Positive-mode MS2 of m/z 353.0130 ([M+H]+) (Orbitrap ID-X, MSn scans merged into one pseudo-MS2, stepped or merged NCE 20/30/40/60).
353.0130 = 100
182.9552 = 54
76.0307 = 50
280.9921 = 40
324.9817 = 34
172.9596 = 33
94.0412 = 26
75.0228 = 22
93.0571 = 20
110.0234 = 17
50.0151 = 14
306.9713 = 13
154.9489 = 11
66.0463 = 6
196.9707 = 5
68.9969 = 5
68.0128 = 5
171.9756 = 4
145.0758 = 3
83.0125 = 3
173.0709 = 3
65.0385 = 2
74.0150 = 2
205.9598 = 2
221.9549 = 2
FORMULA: C14H13BrN2O4
PRECURSOR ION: C14H14BrN2O4+
FRAGMENTS: 324.9817 C12H10BrN2O4+, 280.9921 C11H10BrN2O2+, 76.0307 C6H4+
NEUTRAL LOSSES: C2H4 (ethylene) to 324.9817
RDBE: 9
SMILES: CCOC(=O)c1nn(-c2cccc(Br)c2)c(=O)cc1OC
